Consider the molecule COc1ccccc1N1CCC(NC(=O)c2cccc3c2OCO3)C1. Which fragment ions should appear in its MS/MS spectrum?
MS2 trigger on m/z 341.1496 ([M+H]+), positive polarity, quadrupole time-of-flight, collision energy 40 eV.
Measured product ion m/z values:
**Small (0-5%)** 120.045 [C7H6NO+], 121.053 [C7H7NO+], 148.077 [C9H10NO+], 174.092 [C11H12NO+], 218.082 [C12H12NO3+], 341.151 [C19H21N2O4+]
**Medium (5-30%)** 133.053 [C8H7NO+], 136.077 [C8H10NO+], 160.077 [C10H10NO+], 161.084 [C10H11NO+]
**Large (30-100%)** 149.024 [C8H5O3+], 176.108 [C11H14NO+]
Collision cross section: 180.9
